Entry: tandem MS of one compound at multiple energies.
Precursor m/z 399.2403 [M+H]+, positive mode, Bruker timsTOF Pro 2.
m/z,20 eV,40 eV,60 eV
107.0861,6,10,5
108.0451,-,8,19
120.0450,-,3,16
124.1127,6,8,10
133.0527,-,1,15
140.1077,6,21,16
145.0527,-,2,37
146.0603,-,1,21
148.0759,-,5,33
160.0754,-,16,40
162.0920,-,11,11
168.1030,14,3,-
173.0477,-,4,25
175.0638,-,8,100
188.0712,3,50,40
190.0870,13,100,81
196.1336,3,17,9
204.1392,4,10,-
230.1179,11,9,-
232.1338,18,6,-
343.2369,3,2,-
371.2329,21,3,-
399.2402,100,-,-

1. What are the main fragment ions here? 168.1030 C9H14NO2+, 148.0759 C9H10NO+, 145.0527 C7H5N4+, 140.1077 C8H14NO+, 133.0527 C6H5N4+, 120.0450 C7H6NO+, 108.0451 C6H6NO+, 107.0861 C8H11+
2. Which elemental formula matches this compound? C22H30N4O3
3. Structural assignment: CCc1c(C(=O)N2CC3CCCC(C2)C3O)nnn1-c1ccc(OC(C)C)cc1
4. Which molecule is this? 3-{5-ethyl-1-[4-(propan-2-yloxy)phenyl]-1H-1,2,3-triazole-4-carbonyl}-3-azabicyclo[3.3.1]nonan-9-ol
